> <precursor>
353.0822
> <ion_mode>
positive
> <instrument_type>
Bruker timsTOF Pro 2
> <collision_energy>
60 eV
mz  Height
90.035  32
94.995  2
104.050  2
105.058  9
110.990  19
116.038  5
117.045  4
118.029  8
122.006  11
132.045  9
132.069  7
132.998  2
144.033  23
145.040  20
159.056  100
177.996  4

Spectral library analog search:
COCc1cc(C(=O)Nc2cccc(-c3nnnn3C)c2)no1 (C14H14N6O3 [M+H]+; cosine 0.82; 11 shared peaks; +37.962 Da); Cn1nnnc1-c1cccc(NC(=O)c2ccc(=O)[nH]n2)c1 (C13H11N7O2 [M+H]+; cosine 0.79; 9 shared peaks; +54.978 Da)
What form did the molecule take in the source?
[M+H]+
Which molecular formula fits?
C16H12N6O2S
Total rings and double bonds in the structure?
14
In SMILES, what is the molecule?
Cn1nnnc1-c1cccc(NC(=O)c2cc(-c3cccs3)on2)c1
Which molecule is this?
N-[3-(1-methyl-1H-1,2,3,4-tetrazol-5-yl)phenyl]-5-(thiophen-2-yl)-1,2-oxazole-3-carboxamide
